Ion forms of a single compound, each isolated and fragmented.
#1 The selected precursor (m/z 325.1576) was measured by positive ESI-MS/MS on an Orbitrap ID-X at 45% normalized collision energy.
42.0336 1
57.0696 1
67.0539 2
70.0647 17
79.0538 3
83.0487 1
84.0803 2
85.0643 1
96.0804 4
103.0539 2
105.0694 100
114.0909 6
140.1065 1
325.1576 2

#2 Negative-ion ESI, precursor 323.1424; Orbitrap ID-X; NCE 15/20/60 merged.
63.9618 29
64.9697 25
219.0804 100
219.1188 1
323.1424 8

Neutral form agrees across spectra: 324.1503 from 325.1576 as [M+H]+, 324.1497 from 323.1424 as [M-H]-.
- Top-ranked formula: C16H24N2O3S
- Annotate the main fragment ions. from the [M-H]- precursor, 219.0804 C8H15N2O3S-; 64.9697 HO2S-; 63.9618 O2S-
- What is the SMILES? O=S(=O)(CCc1ccccc1)NC1CN(C2CCOCC2)C1
